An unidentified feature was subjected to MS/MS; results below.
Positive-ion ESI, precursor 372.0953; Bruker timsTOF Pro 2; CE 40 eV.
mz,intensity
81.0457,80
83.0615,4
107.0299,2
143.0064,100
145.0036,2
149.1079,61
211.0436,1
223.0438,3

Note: [M+H]+ assumed; M = 372.0953 - 1.0073 = 371.0880 Da.
Mass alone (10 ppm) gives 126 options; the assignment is C16H19ClFN3O2S, error +2.6 ppm, RDBE 8.
My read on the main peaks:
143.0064 C7H5ClF+, loss of C9H15N3O2S
83.0615 C4H7N2+, loss of C12H13ClFNO2S
These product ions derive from O=S(=O)(Cc1ccc(Cl)c(F)c1)NCc1ccn(C2CCCC2)n1, molecular formula C16H19ClFN3O2S.
